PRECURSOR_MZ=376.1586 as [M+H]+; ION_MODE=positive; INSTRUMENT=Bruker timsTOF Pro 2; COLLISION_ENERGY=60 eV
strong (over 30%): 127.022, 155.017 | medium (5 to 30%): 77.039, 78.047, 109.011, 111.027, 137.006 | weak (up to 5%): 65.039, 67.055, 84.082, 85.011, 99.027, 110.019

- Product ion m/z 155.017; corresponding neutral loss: C13H19NO2
- Marker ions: 77.039 = phenyl
- Top-ranked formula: C20H25NO4S
- Enter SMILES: Cc1sc(C(=O)O)cc1CN1CC(COc2ccccc2)OC(C)(C)C1
